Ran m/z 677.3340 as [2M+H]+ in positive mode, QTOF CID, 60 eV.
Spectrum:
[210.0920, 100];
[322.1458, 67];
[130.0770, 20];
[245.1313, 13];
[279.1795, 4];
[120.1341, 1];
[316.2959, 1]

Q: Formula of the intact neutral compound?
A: C20H22N2O3
Q: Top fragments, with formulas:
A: 322.1458 C20H20NO3+; 210.0920 C14H12NO+
Q: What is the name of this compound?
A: rac-(1R,3S)-3-[4'-(aminomethyl)-[1,1'-biphenyl]-3-amido]cyclopentane-1-carboxylic acid
Q: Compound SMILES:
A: NCc1ccc(-c2cccc(C(=O)NC3CCC(C(=O)O)C3)c2)cc1
